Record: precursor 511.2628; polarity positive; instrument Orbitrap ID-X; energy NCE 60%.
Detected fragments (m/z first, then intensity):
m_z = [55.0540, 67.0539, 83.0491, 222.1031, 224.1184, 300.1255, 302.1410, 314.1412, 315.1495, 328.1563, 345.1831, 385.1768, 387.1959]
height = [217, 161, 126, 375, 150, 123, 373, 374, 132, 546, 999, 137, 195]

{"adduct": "[M+H]+", "candidate_formulas": "C27H32F2N6O2 (+0.1 ppm), C17H39FN4O12 (+1.3 ppm), C26H36F2N2O6 (+2.7 ppm), C19H40Cl2N10S (+3.9 ppm), C20H37F2N6O5P (+4.7 ppm); 126 CHNOPSFCl formulas within 5 ppm", "formula": "C27H32F2N6O2", "fragments": "385.1768 C22H21N6O+, 224.1184 C14H14N3+, 222.1031 C14H12N3+, 67.0539 C5H7+, 55.0540 C4H7+", "groups": "amide; aniline nitrogen; benzene ring; pyrazole", "smiles": "c1(C(F)F)cc2c(cc1-c1cnn(C)c1)CCCN2c1nn(C2CCOCC2)c2c1CN(C(C)=O)CC2"}
